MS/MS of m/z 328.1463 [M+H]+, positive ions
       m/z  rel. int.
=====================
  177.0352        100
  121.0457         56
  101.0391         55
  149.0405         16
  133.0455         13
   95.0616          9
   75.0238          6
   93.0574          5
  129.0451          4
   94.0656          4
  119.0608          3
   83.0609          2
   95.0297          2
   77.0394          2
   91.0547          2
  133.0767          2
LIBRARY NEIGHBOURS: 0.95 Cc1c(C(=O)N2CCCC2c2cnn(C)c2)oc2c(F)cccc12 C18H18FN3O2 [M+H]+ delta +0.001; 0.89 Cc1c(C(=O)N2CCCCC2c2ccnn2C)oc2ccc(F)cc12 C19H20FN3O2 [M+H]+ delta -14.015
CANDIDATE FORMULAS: C12H24Cl2FN5 (-0.8 ppm), C18H18FN3O2 (+2.2 ppm), C10H25N5O3S2 (-2.6 ppm), C11H26N3O4PS (+2.6 ppm); 41 CHNOPSFCl formulas within 10 ppm
FORMULA: C18H18FN3O2
SMILES: c1cc(F)cc2c(C)c(C(=O)N3CCCC3c3cnn(C)c3)oc12
NAME: 4-[1-(5-fluoro-3-methyl-1-benzofuran-2-carbonyl)pyrrolidin-2-yl]-1-methyl-1H-pyrazole
INSTRUMENT: Bruker timsTOF Pro 2
COLLISION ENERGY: 60 eV
CCS: 184.6
